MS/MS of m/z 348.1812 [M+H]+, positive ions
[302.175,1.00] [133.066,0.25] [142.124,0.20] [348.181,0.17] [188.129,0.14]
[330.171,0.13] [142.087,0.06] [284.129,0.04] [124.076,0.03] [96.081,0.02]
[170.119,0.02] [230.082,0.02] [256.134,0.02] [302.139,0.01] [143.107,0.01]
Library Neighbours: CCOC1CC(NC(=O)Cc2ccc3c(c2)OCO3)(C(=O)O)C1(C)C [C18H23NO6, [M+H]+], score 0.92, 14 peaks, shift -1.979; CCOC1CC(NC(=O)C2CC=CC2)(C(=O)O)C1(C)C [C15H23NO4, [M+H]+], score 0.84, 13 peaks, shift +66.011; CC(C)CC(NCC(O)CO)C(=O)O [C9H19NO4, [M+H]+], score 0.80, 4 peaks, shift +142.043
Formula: C19H25NO5
Smiles: CCOC1CC(NC(=O)C2CCOc3ccccc32)(C(=O)O)C1(C)C
Instrument: Bruker timsTOF Pro 2
Collision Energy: 20 eV
Ccs: 176.7
